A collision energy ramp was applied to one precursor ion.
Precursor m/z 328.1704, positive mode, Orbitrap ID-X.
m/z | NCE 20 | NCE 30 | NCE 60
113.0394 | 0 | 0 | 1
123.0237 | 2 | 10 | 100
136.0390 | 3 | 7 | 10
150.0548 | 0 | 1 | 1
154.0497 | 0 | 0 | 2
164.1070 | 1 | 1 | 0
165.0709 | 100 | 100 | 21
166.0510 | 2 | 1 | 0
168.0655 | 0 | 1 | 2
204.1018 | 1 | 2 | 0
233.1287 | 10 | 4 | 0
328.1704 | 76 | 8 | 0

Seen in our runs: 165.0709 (C10H10FO+) tops the low-energy scan, 123.0237 (C7H4FO+) tops the high-energy scan.
What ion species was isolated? [M+H]+
Interpreted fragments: 165.0709 C10H10FO+; 123.0237 C7H4FO+
Which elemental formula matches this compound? C20H22FNO2
Identify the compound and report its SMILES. O=C(CCCN1CCOC(c2ccccc2)C1)c1ccc(F)cc1
